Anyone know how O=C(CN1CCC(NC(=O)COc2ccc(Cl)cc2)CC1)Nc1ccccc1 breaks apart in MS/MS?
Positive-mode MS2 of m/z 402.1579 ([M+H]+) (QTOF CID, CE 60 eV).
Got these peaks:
[111.068,999] (C6H9NO+); [141.011,196] (C7H6ClO+); [106.065,165] (C7H8N+); [238.064,130] (C12H13ClNO2+); [96.081,106] (C6H10N+); [82.066,73] (C5H8N+); [111.000,67] (C6H4Cl+); [95.073,60] (C6H9N+); [110.061,55] (C6H8NO+); [70.066,49] (C4H8N+); [113.016,48] (C6H6Cl+); [94.066,44] (C6H8N+)
